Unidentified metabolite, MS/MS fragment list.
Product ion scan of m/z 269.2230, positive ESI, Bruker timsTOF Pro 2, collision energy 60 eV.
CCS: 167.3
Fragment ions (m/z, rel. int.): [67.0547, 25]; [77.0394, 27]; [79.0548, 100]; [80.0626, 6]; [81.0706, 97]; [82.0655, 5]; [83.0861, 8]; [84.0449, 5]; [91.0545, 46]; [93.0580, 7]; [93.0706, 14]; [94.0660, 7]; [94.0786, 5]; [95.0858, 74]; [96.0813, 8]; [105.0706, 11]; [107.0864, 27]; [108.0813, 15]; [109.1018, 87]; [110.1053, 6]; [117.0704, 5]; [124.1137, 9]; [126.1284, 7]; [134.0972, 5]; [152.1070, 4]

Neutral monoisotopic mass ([M+H]+): 269.2230 - 1.0073 = 268.2157 Da
10 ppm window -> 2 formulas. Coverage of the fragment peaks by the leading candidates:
C15H28N2O2 +2.4 ppm, 81%
C8H25FN8O +8.2 ppm, 4%
Going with C15H28N2O2 here - most fragments fit it, +2.4 ppm off, RDBE 3.
Assign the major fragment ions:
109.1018 C8H13+, loss of C7H16N2O2
108.0813 C7H10N+, loss of C8H19NO2
107.0864 C8H11+, loss of C7H18N2O2
95.0858 C7H11+, loss of C8H18N2O2
91.0545 C7H7+, loss of C8H22N2O2
81.0706 C6H9+, loss of C9H20N2O2
79.0548 C6H7+, loss of C9H22N2O2
77.0394 C6H5+, loss of C9H24N2O2
67.0547 C5H7+, loss of C10H22N2O2
The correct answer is N-(1-methoxy-3-methylbutan-2-yl)-octahydro-1H-isoindole-2-carboxamide, C15H28N2O2, SMILES COCC(NC(=O)N1CC2CCCCC2C1)C(C)C.
Caveat: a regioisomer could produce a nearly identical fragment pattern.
